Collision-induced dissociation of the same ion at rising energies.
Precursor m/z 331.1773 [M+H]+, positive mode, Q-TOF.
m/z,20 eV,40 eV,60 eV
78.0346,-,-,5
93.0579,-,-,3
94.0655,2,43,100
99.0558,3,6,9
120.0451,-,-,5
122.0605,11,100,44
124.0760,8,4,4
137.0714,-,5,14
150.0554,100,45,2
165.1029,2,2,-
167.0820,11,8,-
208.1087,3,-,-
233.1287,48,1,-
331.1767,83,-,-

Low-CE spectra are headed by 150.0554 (C8H8NO2+); high-CE spectra are headed by 94.0655 (C6H8N+).
Give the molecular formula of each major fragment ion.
233.1287 C13H17N2O2+, 167.0820 C8H11N2O2+, 150.0554 C8H8NO2+, 137.0714 C7H9N2O+, 122.0605 C7H8NO+, 94.0655 C6H8N+
Write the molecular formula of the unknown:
C17H22N4O3
Identify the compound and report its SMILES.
Cc1nc(C2CC2)oc1C(=O)NC1CCCC1Oc1cnn(C)c1
